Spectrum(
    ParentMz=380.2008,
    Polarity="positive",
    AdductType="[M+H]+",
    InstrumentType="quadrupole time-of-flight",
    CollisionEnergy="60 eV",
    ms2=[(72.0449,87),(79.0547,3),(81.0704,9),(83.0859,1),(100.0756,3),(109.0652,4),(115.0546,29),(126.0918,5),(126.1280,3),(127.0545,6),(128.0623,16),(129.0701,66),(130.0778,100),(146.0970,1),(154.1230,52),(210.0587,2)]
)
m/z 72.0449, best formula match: C3H6NO+. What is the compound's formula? C19H29N3O3S. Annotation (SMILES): CN(C)C(=O)C1CCCC(NC2CCCc3ccc(S(N)(=O)=O)cc32)C1. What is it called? N,N-dimethyl-3-[(7-sulfamoyl-1,2,3,4-tetrahydronaphthalen-1-yl)amino]cyclohexane-1-carboxamide.
